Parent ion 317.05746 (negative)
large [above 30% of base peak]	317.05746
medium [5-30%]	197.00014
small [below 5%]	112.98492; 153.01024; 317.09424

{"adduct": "[M-H]-", "formula": "C17H15ClO4", "smiles": "O=C(C=Cc1ccc(Cl)c(O)c1)OCCc1cccc(O)c1", "instrument": "Orbitrap ID-X", "collision_energy": "20% (normalized)"}
